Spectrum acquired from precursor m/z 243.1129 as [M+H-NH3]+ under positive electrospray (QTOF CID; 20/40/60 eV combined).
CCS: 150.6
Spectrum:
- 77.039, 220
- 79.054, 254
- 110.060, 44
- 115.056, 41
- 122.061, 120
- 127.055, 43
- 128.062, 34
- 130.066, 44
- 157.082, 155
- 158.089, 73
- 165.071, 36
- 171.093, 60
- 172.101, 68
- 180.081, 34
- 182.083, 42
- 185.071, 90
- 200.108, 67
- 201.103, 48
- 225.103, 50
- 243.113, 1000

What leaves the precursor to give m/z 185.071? C3H6O. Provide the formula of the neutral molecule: C14H17N3O2. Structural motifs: primary amine; furan. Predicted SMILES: Cc1cc(-c2noc(C3CC(N)C4CC34)n2)c(C)o1.
